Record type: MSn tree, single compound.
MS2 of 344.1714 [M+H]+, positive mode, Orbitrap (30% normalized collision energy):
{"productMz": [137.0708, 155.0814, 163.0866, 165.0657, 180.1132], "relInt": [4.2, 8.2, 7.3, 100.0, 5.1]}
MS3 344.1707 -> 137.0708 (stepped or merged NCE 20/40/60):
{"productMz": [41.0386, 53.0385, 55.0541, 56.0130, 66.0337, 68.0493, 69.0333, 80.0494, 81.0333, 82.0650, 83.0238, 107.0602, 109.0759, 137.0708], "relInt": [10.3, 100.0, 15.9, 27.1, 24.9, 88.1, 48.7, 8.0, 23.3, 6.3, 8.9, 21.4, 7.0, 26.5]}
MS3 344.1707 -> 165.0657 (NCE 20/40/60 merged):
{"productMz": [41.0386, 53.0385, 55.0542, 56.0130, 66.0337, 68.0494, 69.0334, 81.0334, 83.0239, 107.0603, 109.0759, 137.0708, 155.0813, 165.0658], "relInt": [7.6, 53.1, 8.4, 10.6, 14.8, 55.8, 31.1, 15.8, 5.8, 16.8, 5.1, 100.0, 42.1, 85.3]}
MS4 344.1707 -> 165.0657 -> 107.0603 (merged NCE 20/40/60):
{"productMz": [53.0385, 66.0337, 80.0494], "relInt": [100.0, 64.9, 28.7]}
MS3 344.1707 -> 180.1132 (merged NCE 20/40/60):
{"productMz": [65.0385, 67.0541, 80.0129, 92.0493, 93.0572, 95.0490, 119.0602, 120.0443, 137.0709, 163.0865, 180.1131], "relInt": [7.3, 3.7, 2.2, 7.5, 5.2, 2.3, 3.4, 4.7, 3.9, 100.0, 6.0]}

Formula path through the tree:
C17H22N5O3+ -(C10H13N3O2)-> C7H9N2O+
C17H22N5O3+ -(C9H13N3O)-> C8H9N2O2+ -(C2H2O2)-> C6H7N2+
C17H22N5O3+ -(C8H8N2O2)-> C9H14N3O+
1. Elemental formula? C17H21N5O3
2. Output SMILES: Cc1ncn(CC(=O)NCCn2nc(C3CC3)ccc2=O)c(=O)c1C
